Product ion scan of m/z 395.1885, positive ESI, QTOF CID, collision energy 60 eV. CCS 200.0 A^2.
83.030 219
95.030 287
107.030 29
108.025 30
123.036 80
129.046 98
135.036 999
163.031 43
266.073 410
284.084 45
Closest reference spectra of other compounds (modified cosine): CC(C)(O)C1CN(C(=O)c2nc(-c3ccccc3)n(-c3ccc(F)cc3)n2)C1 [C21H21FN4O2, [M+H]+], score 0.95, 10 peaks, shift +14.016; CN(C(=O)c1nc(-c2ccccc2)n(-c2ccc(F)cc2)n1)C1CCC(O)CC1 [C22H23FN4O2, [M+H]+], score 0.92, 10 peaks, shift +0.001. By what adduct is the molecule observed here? [M+H]+. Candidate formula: C22H23FN4O2. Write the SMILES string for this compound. CC(O)C1CCN(C(=O)c2nc(-c3ccccc3)n(-c3ccc(F)cc3)n2)CC1.
